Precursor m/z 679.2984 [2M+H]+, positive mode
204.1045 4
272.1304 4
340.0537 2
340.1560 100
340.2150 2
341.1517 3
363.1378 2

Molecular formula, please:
C20H21NO4
Precursor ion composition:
C40H43N2O8+
Annotated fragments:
340.1560 C20H22NO4+, 272.1304 C16H18NO3+
List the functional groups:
amide, benzene ring, furan
Structure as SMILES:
C(=O)(COc1ccc(CC)cc1)N(Cc1ccco1)Cc1ccco1
Instrument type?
Bruker timsTOF Pro 2
Which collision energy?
20 eV
CCS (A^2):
258.7
